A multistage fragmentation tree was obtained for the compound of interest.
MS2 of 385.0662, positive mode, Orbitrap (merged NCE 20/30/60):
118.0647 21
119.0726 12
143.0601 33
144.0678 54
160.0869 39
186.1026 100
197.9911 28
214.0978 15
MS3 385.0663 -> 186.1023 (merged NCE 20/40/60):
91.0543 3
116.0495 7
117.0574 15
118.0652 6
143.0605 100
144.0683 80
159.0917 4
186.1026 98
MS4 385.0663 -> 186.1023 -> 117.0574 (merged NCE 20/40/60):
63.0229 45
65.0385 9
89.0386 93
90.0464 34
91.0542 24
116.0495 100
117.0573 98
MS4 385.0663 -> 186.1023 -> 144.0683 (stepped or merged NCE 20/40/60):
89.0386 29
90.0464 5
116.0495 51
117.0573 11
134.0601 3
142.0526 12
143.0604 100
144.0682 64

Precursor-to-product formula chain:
C18H18BrN4O+ -(C7H6BrNO)-> C11H12N3+ -(C3H5N2)-> C8H7N+
C18H18BrN4O+ -(C7H6BrNO)-> C11H12N3+ -(C2H4N)-> C9H8N2+
ADDUCT: [M+H]+
FORMULA: C18H17BrN4O
SMILES: CC(Nc1ccc(Br)cc1)C(=O)NN=Cc1c[nH]c2ccccc12
